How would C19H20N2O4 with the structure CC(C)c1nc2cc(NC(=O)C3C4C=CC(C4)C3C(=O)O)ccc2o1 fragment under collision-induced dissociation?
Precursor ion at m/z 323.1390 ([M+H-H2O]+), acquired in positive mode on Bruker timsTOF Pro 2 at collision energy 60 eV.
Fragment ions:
132.0449 70 C8H6NO+
160.0393 70 C9H6NO2+
171.0556 54 C10H7N2O+
187.0509 75 C10H7N2O2+
188.0344 66
188.0587 69 C10H8N2O2+
203.0822 140 C11H11N2O2+
213.0659 79 C12H9N2O2+
214.0733 52 C12H10N2O2+
215.0462 101 C11H7N2O3+
241.0614 999 C13H9N2O3+
257.0923 185 C14H13N2O3+
Collision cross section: 181.8
